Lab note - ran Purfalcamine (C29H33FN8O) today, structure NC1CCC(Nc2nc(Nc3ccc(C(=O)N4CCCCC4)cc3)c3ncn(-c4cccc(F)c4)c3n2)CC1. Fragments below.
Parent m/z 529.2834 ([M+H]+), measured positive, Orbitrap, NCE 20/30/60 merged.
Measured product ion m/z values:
above 30% of base peak	69.0695, 79.0538, 81.0695, 98.0961, 112.0752, 347.1051, 444.1947, 529.2843
5-30%	96.0804, 321.1260, 364.1317, 512.2575
